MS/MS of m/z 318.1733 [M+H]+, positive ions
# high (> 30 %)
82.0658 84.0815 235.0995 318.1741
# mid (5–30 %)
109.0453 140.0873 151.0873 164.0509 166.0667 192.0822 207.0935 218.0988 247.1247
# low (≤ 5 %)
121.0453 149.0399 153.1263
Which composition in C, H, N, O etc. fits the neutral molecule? C16H20FN5O. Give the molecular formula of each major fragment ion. 235.0995 C11H12FN4O+; 84.0815 C5H10N+; 82.0658 C5H8N+. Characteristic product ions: 109.0453 = fluorobenzyl; 84.0815 = tetrahydropyridinium (piperidine type). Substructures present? amide, secondary amine, benzene ring, piperidine, aryl fluoride. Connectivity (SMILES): CN(Cc1ccccc1F)C(=O)c1cn(C2CCNCC2)nn1. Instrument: Bruker timsTOF Pro 2. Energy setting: 20 eV. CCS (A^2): 175.5.
